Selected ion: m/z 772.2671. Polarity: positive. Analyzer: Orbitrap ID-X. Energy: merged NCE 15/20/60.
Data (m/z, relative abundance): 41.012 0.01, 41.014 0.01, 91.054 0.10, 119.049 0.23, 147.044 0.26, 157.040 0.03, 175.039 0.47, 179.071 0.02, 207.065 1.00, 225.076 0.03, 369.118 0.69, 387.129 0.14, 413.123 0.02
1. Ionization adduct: [M+NH4]+
2. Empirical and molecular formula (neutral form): C34H42O19
3. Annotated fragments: 369.118 C17H21O9+; 207.065 C11H11O4+; 175.039 C10H7O3+; 147.044 C9H7O2+; 119.049 C8H7O+
4. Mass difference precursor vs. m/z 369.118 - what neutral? C17H25NO10
5. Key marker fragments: 147.044 = coumaroyl acylium, 91.054 = benzyl/tropylium
6. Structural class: Phenylpropanoids and polyketides > Cinnamic acids and derivatives > Hydroxycinnamic acids and derivatives
7. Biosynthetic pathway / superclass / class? Shikimates and Phenylpropanoids > Phenylpropanoids (C6-C3)
8. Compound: 3',6-Disinapoylsucrose
9. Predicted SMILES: C1(O)C(O)C(COC(=O)C=Cc2cc(OC)c(O)c(OC)c2)OC(OC2(CO)OC(CO)C(O)C2OC(=O)C=Cc2cc(OC)c(O)c(OC)c2)C1O
10. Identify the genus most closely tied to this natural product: Polygala
